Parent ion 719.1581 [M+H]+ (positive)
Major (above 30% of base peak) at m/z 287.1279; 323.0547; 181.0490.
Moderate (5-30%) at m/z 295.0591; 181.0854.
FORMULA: C36H30O16
NP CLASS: Shikimates and Phenylpropanoids > Lignans > Neolignans
SMILES: O=C(C=Cc1ccc(O)c2c1C(C(=O)OC(Cc1ccc(O)c(O)c1)C(=O)O)C(c1ccc(O)c(O)c1)O2)OC(Cc1ccc(O)c(O)c1)C(=O)O
NAME: Salvianolic acid B
MAIN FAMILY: Lamiaceae
INSTRUMENT: Orbitrap ID-X
COLLISION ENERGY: 20% (normalized)
